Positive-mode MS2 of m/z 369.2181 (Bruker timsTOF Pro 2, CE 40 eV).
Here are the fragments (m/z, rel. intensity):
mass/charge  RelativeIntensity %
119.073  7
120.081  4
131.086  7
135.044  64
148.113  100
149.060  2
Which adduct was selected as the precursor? [M+H]+. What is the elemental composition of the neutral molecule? C22H28N2O3. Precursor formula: C22H29N2O3+. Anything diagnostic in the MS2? 135.044 = methylenedioxybenzyl or methoxybenzoyl. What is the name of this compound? 3-(1,3-dioxaindan-5-yl)-N-[2-(dimethylamino)-2-(4-ethylphenyl)ethyl]propanamide. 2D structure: CCc1ccc(C(CNC(=O)CCc2ccc3c(c2)OCO3)N(C)C)cc1.
